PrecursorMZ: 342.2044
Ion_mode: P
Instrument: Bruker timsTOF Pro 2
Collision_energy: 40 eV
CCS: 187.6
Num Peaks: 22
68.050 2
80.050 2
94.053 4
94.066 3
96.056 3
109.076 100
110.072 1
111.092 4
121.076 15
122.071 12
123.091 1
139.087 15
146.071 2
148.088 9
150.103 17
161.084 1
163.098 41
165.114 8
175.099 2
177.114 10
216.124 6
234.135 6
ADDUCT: [M+H]+
FORMULA: C17H23N7O
RDBE: 10
GROUPS: amide; tertiary amine; aniline nitrogen; piperazine; imidazole; pyrimidine
SMILES: Cn1cnc2c1CCN(CC(=O)N1CCN(c3ncccn3)CC1)C2
